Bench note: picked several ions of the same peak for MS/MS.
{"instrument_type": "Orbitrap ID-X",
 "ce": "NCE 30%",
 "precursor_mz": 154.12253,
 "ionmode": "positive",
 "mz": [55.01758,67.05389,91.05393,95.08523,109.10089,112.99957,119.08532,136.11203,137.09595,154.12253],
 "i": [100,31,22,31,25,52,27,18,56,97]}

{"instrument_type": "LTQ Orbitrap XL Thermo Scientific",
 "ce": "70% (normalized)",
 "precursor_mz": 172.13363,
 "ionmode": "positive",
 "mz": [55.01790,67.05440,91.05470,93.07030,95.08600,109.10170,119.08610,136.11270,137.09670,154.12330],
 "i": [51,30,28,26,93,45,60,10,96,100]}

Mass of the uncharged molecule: 171.1258 from 154.12253 as [M+H-H2O]+, 171.1264 from 172.13363 as [M+H]+.
FORMULA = C9H17NO2
FRAGMENTS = from the [M+H]+ precursor, 154.12330 C9H16NO+; 137.09670 C9H13O+; 119.08610 C9H11+; 95.08600 C7H11+; 55.01790 C3H3O+
SMILES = NCC1(CC(=O)O)CCCCC1
NAME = gabapentin
